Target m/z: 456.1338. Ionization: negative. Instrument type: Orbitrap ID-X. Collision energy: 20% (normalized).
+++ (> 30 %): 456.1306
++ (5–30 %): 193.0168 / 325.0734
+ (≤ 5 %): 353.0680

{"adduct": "[M-H]-", "formula": "C23H24ClN3O5", "fragments": "325.0734 C18H14ClN2O2-; 193.0168 C9H6ClN2O-", "class": "Organoheterocyclic compounds > Indoles and derivatives > Indolecarboxylic acids and derivatives", "groups": "amide; alcohol; benzene ring; indole; pyrrolidine; aryl chloride", "name": "Ingliforib", "smiles": "O=C(NC(Cc1ccccc1)C(O)C(=O)N1CC(O)C(O)C1)c1cc2cc(Cl)ccc2[nH]1"}
